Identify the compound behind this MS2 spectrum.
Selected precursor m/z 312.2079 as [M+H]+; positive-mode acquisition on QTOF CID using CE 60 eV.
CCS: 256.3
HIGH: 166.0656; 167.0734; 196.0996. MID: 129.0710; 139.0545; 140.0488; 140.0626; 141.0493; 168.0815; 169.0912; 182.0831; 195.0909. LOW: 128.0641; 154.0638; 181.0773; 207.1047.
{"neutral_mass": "311.1998", "precursor_ion": "C19H26N3O+", "fragments": "196.0996 C13H12N2+, 195.0909 C13H11N2+, 167.0734 C12H9N+, 166.0656 C12H8N+, 139.0545 C11H7+", "formula": "C19H25N3O", "smiles": "CN(C)Cc1cccc(-c2ccc(NCC3CCCO3)nc2)c1"}
